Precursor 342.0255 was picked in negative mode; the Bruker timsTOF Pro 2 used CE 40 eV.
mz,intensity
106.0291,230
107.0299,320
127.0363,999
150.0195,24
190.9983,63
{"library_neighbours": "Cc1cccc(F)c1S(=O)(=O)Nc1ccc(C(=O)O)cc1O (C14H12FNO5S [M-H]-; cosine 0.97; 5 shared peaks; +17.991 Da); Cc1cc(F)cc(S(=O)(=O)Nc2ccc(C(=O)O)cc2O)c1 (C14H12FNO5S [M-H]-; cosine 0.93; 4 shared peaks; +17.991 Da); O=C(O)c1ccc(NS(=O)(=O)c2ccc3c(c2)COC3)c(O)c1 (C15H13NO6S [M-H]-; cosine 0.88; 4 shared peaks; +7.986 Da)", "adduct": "[M-H]-", "candidate_formulas": "C9H10Cl2F3N7 (+0.3 ppm), C14H11F2NO5S (+0.5 ppm), C9H14F5NO3S2 (-2.2 ppm), C12H5N7O6 (+7.7 ppm); 105 CHNOPSFCl formulas within 10 ppm", "formula": "C14H11F2NO5S", "fragments": "127.0363 C7H5F2-, 107.0299 C7H4F-, 106.0291 C6H4NO-", "groups": "carboxylic acid, phenol, aniline nitrogen, sulfonamide, benzene ring, aryl fluoride", "name": "4-(2,4-difluoro-5-methylbenzenesulfonamido)-3-hydroxybenzoic acid", "smiles": "Cc1cc(S(=O)(=O)Nc2ccc(C(=O)O)cc2O)c(F)cc1F"}
